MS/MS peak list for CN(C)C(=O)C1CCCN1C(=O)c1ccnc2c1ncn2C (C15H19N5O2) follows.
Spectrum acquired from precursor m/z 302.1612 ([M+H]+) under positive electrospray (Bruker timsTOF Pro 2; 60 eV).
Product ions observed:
  {78.0345, 3}
  {91.0294, 7}
  {105.0453, 9}
  {132.0559, 100}
  {150.0668, 3}
  {160.0511, 13}
